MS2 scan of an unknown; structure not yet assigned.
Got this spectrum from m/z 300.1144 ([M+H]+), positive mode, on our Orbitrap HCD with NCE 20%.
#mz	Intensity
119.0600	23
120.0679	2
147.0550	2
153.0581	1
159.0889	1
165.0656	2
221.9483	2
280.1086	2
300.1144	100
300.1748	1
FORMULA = C16H14FN3O2
SMILES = c1ccc(F)c2c1OCCN2C(=O)c1ccnc(C2CC2)n1
